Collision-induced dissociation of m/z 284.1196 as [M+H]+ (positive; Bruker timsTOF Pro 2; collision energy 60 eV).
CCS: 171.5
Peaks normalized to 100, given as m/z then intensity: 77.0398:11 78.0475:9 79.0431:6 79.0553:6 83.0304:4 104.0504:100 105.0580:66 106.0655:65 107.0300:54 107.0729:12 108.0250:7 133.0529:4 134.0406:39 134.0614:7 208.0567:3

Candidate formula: C16H14FN3O. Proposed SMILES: c1cc(NCc2cc(C#N)ccc2F)c(C)c(C(N)=O)c1. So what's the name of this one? 3-{[(5-cyano-2-fluorophenyl)methyl]amino}-2-methylbenzamide.
